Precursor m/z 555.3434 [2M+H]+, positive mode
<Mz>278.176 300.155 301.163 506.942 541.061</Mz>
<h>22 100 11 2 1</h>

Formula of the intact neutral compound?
C16H23NO3
Elemental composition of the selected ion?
C32H47N2O6+
MS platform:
Bruker timsTOF Pro 2
Energy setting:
20 eV
CCS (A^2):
230.0
